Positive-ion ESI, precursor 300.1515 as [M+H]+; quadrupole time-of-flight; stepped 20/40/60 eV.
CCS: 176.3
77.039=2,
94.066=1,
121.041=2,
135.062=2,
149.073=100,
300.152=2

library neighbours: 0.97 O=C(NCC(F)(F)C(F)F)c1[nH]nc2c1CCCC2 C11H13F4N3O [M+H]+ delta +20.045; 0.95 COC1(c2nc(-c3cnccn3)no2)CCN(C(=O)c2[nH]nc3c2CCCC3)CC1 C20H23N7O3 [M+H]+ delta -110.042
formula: C17H18FN3O
precursor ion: C17H19FN3O+
fragments: 149.073 C8H9N2O+
smiles: O=C(NC1CC1c1cccc(F)c1)c1[nH]nc2c1CCCC2
